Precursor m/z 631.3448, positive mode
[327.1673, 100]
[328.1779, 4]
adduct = [2M+Na]+
formula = C17H24N2O3
instrument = Bruker timsTOF Pro 2
collision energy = 20 eV
ccs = 252.3
